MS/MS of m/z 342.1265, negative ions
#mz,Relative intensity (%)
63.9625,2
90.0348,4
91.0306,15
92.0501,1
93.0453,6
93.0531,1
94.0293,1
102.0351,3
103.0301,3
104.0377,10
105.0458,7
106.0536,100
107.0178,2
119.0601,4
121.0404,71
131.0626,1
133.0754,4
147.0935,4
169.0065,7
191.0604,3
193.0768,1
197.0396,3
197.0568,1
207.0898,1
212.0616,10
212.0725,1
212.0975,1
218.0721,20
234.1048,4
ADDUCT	[M-H]-
FORMULA	C18H21N3O2S
FRAGMENTS	218.0721 C14H8N3-; 212.0616 C9H12N2O2S-; 169.0065 C6H5N2O2S-; 106.0536 C6H6N2-; 104.0377 C6H4N2-
SMILES	CCCS(=O)(=O)Nc1cccc(NC(C)c2cccc(C#N)c2)c1
INSTRUMENT	Bruker timsTOF Pro 2
COLLISION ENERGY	60 eV
CCS	186.7
